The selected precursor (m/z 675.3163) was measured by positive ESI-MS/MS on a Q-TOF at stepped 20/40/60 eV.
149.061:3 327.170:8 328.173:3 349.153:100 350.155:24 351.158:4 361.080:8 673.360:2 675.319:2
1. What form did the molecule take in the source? [2M+Na]+
2. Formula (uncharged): C19H22N2O3
3. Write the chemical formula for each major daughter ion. 349.153 C19H22N2NaO3+
4. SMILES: O=C(CN1C(=O)CC2(CCc3ccccc32)C1=O)N1CCCCC1
5. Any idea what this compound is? 1'-[2-oxo-2-(piperidin-1-yl)ethyl]-2,3-dihydrospiro[indene-1,3'-pyrrolidine]-2',5'-dione
